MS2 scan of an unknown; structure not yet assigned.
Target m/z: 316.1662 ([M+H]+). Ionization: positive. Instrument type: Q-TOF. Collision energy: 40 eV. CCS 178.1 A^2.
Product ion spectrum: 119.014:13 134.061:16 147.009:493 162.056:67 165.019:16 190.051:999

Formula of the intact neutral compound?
C17H21N3O3
Substructures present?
amide; lactam; primary amine; benzene ring; pyrrolidine
Candidate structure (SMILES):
NC1CN(C(=O)c2ccc3c(c2)C(=O)NCCO3)CC12CCC2
